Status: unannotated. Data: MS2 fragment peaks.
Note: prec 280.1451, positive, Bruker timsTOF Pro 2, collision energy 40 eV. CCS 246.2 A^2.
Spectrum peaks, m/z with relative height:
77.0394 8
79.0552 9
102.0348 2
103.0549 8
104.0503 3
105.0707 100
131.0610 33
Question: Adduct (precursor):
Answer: [M+H]+
Question: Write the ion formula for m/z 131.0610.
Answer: C8H7N2+
Question: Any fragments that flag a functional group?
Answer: 77.0394 = phenyl
Question: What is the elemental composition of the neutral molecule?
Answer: C17H17N3O
Question: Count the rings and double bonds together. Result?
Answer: 11
Question: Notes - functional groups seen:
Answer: amide, aniline nitrogen, nitrile, benzene ring
Question: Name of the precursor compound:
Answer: 2-[(4-cyanophenyl)amino]-N-[(3-methylphenyl)methyl]acetamide
Question: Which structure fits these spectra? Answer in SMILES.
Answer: Cc1cccc(CNC(=O)CNc2ccc(C#N)cc2)c1
